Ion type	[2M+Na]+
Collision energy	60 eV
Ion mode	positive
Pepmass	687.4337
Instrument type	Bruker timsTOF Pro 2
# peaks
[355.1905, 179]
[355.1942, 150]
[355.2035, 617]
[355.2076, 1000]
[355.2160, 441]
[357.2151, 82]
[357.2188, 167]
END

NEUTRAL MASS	332.2212
FORMULA	C18H28N4O2
